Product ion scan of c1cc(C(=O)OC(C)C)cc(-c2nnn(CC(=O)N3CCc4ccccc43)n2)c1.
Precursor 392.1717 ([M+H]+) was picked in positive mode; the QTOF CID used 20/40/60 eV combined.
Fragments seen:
[89.040, 463],
[117.035, 78],
[145.040, 164],
[187.087, 124],
[215.094, 999],
[273.099, 105]
